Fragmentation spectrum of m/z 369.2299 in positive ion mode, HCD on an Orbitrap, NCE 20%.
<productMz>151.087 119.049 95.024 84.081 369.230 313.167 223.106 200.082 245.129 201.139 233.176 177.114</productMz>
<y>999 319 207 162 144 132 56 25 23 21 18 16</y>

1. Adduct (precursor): [M+H]+
2. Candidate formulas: C21H28N4O2 (+3.8 ppm), C16H34FN2O4P (-3.8 ppm), C11H26F2N10O2 (+4.9 ppm); 18 CHNOPSFCl formulas within 5 ppm
3. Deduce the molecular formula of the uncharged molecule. C21H28N4O2
4. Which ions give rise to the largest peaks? 313.167 C17H21N4O2+, 151.087 C8H11N2O+, 119.049 C8H7O+, 95.024 C4H3N2O+, 84.081 C5H10N+
5. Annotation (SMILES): Cc1ccccc1C(=O)NC1CCN(C(=O)c2cnn(C(C)(C)C)c2)CC1
